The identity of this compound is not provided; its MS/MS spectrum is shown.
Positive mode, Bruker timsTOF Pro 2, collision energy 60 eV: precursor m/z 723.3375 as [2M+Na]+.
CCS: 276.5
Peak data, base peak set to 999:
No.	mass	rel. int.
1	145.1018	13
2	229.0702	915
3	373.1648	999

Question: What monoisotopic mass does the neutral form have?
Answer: 350.1743
Question: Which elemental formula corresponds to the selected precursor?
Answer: C40H44N8NaO4+
Question: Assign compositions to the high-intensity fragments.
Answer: 229.0702 C9H10N4NaO2+
Question: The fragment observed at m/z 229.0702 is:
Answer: C9H10N4NaO2+
Question: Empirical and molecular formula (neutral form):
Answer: C20H22N4O2
Question: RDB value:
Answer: 12
Question: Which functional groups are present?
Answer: amide, benzene ring, pyrazole
Question: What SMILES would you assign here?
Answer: Cc1oc(-c2cnn(C)c2)nc1C(=O)NC1(C)CCCc2ccccc21
